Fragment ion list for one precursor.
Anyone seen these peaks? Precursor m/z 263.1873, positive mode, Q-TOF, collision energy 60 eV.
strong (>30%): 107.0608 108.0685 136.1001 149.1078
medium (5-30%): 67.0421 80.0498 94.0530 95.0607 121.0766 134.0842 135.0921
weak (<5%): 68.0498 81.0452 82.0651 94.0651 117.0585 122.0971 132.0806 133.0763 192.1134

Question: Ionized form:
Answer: [M+H]+
Question: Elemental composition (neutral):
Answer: C14H22N4O
Question: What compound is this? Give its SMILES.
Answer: c12nc(CCNC(=O)NCC3CC3)cn1CCCC2
Question: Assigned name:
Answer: 3-(cyclopropylmethyl)-1-(2-{5H,6H,7H,8H-imidazo[1,2-a]pyridin-2-yl}ethyl)urea
